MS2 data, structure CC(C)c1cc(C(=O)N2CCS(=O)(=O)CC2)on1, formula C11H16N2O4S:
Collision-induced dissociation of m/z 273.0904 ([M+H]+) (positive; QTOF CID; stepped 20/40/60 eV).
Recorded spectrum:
68.013;0.401 "C3H2NO+"
70.029;0.162 "C3H4NO+"
133.991;0.089 "C3H4NO3S+"
136.043;0.459 "C4H10NO2S+"
138.055;1.000 "C7H8NO2+"
162.022;0.159 "C5H8NO3S+"
231.043;0.113 "C8H11N2O4S+"
273.091;0.652 "C11H17N2O4S+"
Collision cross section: 165.4
